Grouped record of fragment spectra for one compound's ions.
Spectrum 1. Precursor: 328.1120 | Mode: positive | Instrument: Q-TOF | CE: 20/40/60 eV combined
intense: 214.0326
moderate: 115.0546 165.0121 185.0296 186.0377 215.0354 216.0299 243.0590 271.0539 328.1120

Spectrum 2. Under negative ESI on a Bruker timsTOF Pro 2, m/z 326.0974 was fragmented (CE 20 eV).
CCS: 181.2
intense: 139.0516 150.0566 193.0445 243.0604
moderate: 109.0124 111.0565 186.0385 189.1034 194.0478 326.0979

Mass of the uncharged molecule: 327.1047 from 328.1120 as [M+H]+; 327.1047 from 326.0974 as [M-H]-.
Formula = C17H17N3O2S
Fragments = from the [M-H]- precursor, 243.0604 C13H11N2OS-, 186.0385 C11H8NS-, 139.0516 C6H7N2O2-, 111.0565 C5H7N2O-, 109.0124 C6H5S-
Smiles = C=CCNC(=O)CNC(=O)c1cccnc1Sc1ccccc1
Name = 2-{[2-(phenylsulfanyl)pyridin-3-yl]formamido}-N-(prop-2-en-1-yl)acetamide
